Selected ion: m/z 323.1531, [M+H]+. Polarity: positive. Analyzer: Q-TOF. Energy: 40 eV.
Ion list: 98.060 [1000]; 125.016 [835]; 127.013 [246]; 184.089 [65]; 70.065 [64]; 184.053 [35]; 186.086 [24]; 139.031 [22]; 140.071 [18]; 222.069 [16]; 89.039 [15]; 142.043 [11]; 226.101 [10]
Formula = C17H23ClN2O2
Smiles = C(=O)(CC1CCCC(=O)N1)N(Cc1cccc(Cl)c1)C(C)C
Name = N-[(3-chlorophenyl)methyl]-2-(6-oxopiperidin-2-yl)-N-(propan-2-yl)acetamide
